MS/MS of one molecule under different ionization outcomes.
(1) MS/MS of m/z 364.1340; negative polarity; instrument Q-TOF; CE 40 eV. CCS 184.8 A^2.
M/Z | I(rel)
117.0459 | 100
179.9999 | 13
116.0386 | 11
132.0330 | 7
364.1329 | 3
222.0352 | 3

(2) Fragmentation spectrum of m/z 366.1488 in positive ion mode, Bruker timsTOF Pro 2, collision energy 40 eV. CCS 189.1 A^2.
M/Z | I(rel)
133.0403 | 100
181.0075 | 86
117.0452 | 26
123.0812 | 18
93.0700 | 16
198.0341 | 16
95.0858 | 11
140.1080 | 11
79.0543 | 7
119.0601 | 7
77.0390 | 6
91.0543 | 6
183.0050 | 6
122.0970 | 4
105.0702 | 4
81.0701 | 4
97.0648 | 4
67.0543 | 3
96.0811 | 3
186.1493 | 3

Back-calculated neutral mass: 365.1413 from 364.1340 as [M-H]-, 365.1415 from 366.1488 as [M+H]+.
FORMULA: C17H23N3O4S
FRAGMENTS: from the [M-H]- precursor, 179.9999 C7H4N2O2S-; 117.0459 C7H5N2-; 116.0386 C7H4N2-
SMILES: C1(NS(=O)(=O)c2c[nH]c3ncccc23)CC(OCC)C12CCOCC2
